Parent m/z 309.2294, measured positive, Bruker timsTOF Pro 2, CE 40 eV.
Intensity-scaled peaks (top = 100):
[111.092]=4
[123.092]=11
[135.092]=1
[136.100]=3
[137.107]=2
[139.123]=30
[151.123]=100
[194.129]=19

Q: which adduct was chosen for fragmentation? [M+H]+
Formula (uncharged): C16H28N4O2
Resolved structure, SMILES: CCc1nn(C)c(CC)c1CNC(=O)NCC1(C)CCCO1
